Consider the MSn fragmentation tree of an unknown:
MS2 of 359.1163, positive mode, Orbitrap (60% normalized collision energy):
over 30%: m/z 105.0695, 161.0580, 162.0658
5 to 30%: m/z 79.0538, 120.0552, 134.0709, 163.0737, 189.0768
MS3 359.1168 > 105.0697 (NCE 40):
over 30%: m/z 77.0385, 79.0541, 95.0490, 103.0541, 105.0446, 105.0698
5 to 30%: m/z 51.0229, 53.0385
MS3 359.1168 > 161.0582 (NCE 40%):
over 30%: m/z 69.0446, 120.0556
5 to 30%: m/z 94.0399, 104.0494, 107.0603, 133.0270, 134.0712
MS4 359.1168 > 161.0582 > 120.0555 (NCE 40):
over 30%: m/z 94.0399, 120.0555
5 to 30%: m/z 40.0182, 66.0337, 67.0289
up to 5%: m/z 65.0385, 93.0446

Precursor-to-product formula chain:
C17H19N4O3S+ -(C9H10N4O3S)-> C8H9+
C17H19N4O3S+ -(C9H12NO2S)-> C8H7N3O+ -(C2HO)-> C6H6N3+
PRECURSOR_TYPE: [M+H]+
What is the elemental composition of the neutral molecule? C17H18N4O3S
Please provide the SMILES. c1(CC)ccccc1S(=O)(=O)N1CCc2nc3cc[nH]n3c(=O)c2C1
What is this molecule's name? 7-[(2-ethylphenyl)sulfonyl]-5,6,7,8-tetrahydropyrazolo[1,5-a]pyrido[4,3-d]pyrimidin-9(1H)-one
